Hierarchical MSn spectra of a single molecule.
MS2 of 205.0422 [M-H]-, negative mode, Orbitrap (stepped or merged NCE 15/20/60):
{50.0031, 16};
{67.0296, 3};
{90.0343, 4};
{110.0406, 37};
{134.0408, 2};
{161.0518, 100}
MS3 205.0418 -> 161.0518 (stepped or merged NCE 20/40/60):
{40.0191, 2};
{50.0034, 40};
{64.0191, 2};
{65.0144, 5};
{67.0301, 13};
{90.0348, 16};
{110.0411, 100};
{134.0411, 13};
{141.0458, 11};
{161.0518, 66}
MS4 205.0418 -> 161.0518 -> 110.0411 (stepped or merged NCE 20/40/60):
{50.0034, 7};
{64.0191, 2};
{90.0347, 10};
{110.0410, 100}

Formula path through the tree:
C10H6FN2O2- -(CO2)-> C9H6FN2- -(C3HN)-> C6H5FN-
FORMULA	C10H7FN2O2
SMILES	O=C(O)c1cncn1-c1ccc(F)cc1
